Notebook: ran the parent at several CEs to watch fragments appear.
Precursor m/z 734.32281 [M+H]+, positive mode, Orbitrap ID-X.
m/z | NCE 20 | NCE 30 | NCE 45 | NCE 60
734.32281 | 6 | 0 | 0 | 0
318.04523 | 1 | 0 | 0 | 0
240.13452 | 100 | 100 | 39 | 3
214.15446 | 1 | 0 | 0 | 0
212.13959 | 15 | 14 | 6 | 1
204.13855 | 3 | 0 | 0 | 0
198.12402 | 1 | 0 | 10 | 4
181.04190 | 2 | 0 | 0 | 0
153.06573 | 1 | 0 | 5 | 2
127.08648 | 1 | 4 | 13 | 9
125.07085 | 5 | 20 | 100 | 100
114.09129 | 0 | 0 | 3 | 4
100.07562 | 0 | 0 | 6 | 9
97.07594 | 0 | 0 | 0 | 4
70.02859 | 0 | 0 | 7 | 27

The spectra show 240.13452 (C11H18N3O3+) as the strongest signal at low energy, with 125.07085 (C6H9N2O+) taking its place at high energy.
FRAGMENTS: 240.13452 C11H18N3O3+; 212.13959 C10H18N3O2+; 127.08648 C6H11N2O+; 125.07085 C6H9N2O+; 70.02859 C3H4NO+
FORMULA: C40H49Cl2N5O4
CLASS: Phenylpropanoids and polyketides > Stilbenes
SMILES: CCOc1cc(C(C)(C)C)ccc1C1=NC(C)(c2ccc(Cl)cc2)C(C)(c2ccc(Cl)cc2)N1C(=O)N1CCN(CC(=O)N2CCOCC2)CC1
